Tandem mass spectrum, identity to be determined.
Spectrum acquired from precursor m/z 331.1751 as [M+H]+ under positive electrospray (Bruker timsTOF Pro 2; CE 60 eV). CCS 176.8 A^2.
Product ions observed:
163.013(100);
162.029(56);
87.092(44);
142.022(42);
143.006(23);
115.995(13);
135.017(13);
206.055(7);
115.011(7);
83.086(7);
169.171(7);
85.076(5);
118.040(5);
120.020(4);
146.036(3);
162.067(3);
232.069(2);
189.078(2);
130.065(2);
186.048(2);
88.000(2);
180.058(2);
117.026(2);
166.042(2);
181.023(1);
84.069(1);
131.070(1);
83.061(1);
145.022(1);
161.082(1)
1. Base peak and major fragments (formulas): 163.013 C5H2F3N2O+; 162.029 C5H3F3N3+; 143.006 C5HF2N2O+; 135.017 C4H2F3N2+; 87.092 C4H11N2+
2. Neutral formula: C15H21F3N4O
3. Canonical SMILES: C1CCCCC1N1CCN(C(=O)c2nc[nH]c2C(F)(F)F)CC1
